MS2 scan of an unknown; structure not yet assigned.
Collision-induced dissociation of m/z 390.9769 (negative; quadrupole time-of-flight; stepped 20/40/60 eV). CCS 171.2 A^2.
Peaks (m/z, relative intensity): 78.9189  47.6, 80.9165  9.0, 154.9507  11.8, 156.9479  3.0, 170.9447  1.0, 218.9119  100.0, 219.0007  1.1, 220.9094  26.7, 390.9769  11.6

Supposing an [M-H]- ion, M works out to 390.9769 + 1.0073 = 391.9842 Da.
Allowing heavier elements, C16H13BrN2O3S fits at +2.9 ppm (RDBE 11).
Fragment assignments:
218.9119 C6H4BrO2S-, loss of C10H8N2O
154.9507 C6H4Br-, loss of C10H8N2O3S
78.9189 Br-, loss of C16H12N2O3S; bromide
Q: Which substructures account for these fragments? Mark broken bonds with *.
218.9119 *S(=O)(=O)c1cccc(Br)c1
154.9507 *c1cccc(Br)c1
Output: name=3-bromo-N-(3-methyl-5-phenyl-1,2-oxazol-4-yl)benzene-1-sulfonamide; formula=C16H13BrN2O3S; smiles=Cc1noc(-c2ccccc2)c1NS(=O)(=O)c1cccc(Br)c1
